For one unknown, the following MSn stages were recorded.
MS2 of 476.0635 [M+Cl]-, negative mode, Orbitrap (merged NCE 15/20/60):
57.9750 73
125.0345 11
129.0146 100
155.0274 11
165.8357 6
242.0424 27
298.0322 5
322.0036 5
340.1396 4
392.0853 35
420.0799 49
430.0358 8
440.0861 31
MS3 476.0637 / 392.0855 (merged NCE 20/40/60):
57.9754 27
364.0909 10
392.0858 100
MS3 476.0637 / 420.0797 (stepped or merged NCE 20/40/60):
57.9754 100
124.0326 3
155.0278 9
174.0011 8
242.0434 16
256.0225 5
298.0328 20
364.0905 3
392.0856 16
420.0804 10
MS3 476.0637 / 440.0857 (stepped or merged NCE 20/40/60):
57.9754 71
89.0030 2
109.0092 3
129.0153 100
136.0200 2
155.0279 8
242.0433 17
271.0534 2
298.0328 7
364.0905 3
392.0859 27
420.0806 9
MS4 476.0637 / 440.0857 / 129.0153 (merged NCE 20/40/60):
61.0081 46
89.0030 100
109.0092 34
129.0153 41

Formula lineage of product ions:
C22H17ClF2N3O3S-, minus ClFH2 gives C22H15FN3O3S-
C22H17ClF2N3O3S-, minus ClH gives C22H16F2N3O3S-, minus C16H13N3O2S gives C6H3F2O-
1. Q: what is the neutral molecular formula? C22H17F2N3O3S
2. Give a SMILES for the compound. Cc1nc2scc(-c3cccc(NC(=O)COc4ccc(F)cc4F)c3)n2c(=O)c1C
